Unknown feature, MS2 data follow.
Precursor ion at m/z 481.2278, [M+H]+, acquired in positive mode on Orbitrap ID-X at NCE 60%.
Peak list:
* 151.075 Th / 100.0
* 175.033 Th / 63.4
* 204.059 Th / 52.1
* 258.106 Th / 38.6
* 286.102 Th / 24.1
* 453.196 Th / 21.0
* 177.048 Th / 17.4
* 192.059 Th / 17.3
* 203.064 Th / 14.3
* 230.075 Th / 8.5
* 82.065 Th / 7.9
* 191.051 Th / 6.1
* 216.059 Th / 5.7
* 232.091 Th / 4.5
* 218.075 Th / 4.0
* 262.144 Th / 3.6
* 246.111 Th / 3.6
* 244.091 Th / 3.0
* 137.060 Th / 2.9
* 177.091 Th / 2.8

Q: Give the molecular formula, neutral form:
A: C26H32N4O3S
Q: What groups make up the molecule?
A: amide; methoxy; aniline nitrogen; benzene ring; piperidine; thiophene; pyrimidine
Q: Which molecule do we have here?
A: 1-{2-CYCLOBUTYL-5-METHYLTHIENO[3,4-D]PYRIMIDIN-4-YL}-N-[(3,5-DIMETHOXYPHENYL)METHYL]PIPERIDINE-4-CARBOXAMIDE
Q: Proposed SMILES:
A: COc1cc(CNC(=O)C2CCN(c3nc(C4CCC4)nc4csc(C)c34)CC2)cc(OC)c1
